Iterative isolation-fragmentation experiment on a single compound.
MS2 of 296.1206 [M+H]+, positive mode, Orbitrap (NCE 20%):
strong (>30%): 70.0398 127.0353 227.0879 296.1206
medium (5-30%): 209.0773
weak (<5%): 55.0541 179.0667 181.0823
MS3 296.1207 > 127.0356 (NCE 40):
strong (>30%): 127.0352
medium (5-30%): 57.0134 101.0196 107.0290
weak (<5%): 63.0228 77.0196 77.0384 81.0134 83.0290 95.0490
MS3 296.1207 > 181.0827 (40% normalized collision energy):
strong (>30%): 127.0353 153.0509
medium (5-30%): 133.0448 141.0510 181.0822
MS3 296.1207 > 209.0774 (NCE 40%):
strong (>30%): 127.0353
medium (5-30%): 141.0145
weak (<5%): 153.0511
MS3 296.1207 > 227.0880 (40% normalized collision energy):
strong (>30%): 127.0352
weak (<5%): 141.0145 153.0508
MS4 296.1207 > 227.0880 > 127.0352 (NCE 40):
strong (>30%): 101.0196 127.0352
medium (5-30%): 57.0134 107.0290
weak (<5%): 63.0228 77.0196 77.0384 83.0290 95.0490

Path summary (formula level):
C14H16F2N3O2+ -(C7H11N3O2)-> C7H5F2+
C14H16F2N3O2+ -(C3H5N3O2)-> C11H11F2+
C14H16F2N3O2+ -(C2H5N3O)-> C12H11F2O+
C14H16F2N3O2+ -(C2H3N3)-> C12H13F2O2+ -(C5H8O2)-> C7H5F2+
Q: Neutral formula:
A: C14H15F2N3O2
Q: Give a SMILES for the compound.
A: C1OC(Cn2cncn2)(c2ccc(F)cc2F)CC1CO
